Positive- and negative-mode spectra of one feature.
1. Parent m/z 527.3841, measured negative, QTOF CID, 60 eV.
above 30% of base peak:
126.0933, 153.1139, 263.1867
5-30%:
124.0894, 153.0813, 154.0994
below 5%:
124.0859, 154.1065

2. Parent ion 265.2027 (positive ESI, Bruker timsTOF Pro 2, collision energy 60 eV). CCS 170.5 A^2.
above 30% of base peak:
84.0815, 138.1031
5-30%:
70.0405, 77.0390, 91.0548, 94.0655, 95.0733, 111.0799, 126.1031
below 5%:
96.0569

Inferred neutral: 264.1957 from 527.3841 as [2M-H]-, 264.1954 from 265.2027 as [M+H]+
{"formula": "C14H24N4O", "fragments": "from the [M+H]+ precursor, 138.1031 C7H12N3+, 126.1031 C6H12N3+, 91.0548 C7H7+, 84.0815 C5H10N+, 77.0390 C6H5+", "smiles": "C(=O)(CCC1CCC1)NCc1n[nH]c(C(C)(C)C)n1"}
